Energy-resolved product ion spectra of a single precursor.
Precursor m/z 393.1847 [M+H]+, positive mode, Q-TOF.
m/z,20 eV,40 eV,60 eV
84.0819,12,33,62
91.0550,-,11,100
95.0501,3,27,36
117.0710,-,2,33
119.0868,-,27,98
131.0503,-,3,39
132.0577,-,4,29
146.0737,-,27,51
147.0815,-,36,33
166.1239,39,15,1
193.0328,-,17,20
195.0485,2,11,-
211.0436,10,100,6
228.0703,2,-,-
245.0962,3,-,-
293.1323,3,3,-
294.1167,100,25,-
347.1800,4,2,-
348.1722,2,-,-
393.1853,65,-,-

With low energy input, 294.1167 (C15H20NO3S+) is the prominent product ion; with high energy input, 91.0550 (C7H7+) is.
1. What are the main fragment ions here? 294.1167 C15H20NO3S+; 211.0436 C10H11O3S+; 195.0485 C10H11O2S+; 193.0328 C10H9O2S+; 166.1239 C10H16NO+; 147.0815 C10H11O+; 146.0737 C10H10O+; 132.0577 C9H8O+
2. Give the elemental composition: C20H28N2O4S
3. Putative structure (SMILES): CC1(C)Cc2cccc(S(=O)(=O)NC3(C(=O)NCC4CC4)CCCC3)c2O1
4. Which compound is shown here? N-(cyclopropylmethyl)-1-(2,2-dimethyl-2,3-dihydro-1-benzofuran-7-sulfonamido)cyclopentane-1-carboxamide
